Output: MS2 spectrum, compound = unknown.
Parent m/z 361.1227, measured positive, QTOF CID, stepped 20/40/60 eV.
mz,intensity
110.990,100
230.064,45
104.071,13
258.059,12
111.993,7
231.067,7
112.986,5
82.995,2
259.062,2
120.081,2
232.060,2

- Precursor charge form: [M+H]+
- Predicted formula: C18H20N2O4S
- Best-matching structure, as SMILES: CC(CC(=O)O)NC(=O)C(Cc1ccccc1)NC(=O)c1cccs1
